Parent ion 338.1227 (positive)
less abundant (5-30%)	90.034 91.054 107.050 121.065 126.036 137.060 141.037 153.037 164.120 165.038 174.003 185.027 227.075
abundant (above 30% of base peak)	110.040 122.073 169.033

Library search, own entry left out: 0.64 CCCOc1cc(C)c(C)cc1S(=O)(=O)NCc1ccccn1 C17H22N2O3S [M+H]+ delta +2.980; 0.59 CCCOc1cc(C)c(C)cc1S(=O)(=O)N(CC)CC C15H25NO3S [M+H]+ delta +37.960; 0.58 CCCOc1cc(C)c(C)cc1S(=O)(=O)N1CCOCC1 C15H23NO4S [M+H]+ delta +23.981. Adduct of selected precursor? [M+H]+. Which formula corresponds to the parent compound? C17H20FNO3S. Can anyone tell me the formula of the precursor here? C17H21FNO3S+. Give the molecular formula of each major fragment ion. 174.003 C6H5FNO2S+; 122.073 C8H10O+; 110.040 C6H5FN+. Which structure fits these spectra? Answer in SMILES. CCCOc1cc(C)c(C)cc1S(=O)(=O)Nc1ccccc1F. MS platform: Bruker timsTOF Pro 2. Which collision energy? stepped 20/40/60 eV. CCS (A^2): 175.9.
